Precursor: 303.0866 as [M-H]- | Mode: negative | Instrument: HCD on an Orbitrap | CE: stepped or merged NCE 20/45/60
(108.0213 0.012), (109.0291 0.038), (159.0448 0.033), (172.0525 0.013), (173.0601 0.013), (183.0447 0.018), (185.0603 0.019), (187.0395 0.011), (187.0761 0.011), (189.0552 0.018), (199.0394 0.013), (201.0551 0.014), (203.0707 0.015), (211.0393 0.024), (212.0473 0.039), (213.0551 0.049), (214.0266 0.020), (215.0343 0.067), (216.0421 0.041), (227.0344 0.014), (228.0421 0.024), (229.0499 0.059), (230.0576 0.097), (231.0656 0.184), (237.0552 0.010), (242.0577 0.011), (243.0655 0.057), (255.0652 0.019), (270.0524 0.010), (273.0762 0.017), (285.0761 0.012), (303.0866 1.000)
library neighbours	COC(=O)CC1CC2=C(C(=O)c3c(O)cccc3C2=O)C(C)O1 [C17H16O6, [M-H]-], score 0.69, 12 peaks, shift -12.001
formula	C16H16O6
fragments	243.0655 C14H11O4-; 231.0656 C13H11O4-; 230.0576 C13H10O4-; 229.0499 C13H9O4-; 216.0421 C12H8O4-; 215.0343 C12H7O4-; 213.0551 C13H9O3-; 212.0473 C13H8O3-
class	Organic oxygen compounds > Organooxygen compounds > Ethers
np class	Shikimates and Phenylpropanoids; Isoflavonoids
smiles	OCC1(O)COc2cc(O)ccc2-c2cc(O)c(O)cc2C1
name	(R)-7-(Hydroxymethyl)-7,8-dihydro-6H-dibenzo[b,d]oxocine-3,7,10,11-tetraol
reported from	Biancaea sappan, Biancaea decapetala
